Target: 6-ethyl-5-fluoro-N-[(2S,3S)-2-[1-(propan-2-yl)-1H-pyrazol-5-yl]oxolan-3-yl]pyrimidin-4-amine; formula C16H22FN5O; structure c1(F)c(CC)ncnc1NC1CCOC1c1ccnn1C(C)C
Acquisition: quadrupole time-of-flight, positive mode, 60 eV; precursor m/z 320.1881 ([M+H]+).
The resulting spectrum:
80.050 <0.196> | 81.046 <0.598> | 92.050 <0.442> | 95.025 <0.456> | 109.077 <0.294> | 119.061 <0.433> | 126.060 <0.302> | 127.056 <1.000> | 142.078 <0.668> | 184.088 <0.171> |
196.088 <0.177> | 216.091 <0.230>
